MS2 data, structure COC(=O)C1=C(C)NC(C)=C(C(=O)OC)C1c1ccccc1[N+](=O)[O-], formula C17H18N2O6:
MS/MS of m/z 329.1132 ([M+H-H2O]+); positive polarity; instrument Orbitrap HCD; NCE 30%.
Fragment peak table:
253.0969 0.25 (C15H13N2O2+) | 254.1047 0.06 (C15H14N2O2+) | 268.0965 0.41 (C16H14NO3+) | 270.0998 0.15 (C15H14N2O3+) | 284.0917 1.00 (C16H14NO4+)
